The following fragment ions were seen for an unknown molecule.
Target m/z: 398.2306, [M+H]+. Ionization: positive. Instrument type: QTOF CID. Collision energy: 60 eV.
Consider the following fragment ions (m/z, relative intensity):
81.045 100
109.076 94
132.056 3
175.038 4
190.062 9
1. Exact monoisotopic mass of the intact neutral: 397.2226
2. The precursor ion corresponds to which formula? C20H28N7O2+
3. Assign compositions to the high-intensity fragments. 190.062 C9H8N3O2+, 109.076 C6H9N2+, 81.045 C4H5N2+
4. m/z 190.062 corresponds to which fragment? C9H8N3O2+
5. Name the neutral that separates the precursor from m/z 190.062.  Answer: C11H20N4
6. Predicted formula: C20H27N7O2
7. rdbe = 11
8. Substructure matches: amide; methoxy; tertiary amine; pyridine; pyrazole
9. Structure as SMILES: CCn1cc(CN2CCCN(C(=O)c3cnc4c(cnn4C)c3OC)CC2)cn1
